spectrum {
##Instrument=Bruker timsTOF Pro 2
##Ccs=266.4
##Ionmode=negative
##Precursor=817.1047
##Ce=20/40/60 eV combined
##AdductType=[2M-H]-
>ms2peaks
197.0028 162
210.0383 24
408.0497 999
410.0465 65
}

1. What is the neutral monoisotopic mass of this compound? 409.0555
2. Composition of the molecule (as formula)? C20H15N3O3S2
3. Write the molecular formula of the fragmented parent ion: C40H29N6O6S4-
4. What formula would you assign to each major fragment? 197.0028 C7H5N2O3S-
5. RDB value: 15
6. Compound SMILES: s1cccc1-c1cc(C(=O)Nc2cccc(S(N)(=O)=O)c2)c2ccccc2n1
7. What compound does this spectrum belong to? N-(3-sulfamoylphenyl)-2-(thiophen-2-yl)quinoline-4-carboxamide
